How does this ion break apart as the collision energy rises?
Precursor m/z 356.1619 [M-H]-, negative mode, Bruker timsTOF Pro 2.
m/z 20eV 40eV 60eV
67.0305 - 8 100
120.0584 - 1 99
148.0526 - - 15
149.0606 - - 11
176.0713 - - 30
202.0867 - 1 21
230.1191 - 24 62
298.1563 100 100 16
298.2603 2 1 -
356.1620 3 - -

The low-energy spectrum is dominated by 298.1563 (C17H20N3O2-), the high-energy spectrum by 67.0305 (C3H3N2-).
Q: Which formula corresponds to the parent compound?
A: C19H23N3O4
Q: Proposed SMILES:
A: Cc1cc(C(=O)N2CCCC(n3cccn3)C2)cc(C)c1OCC(=O)O
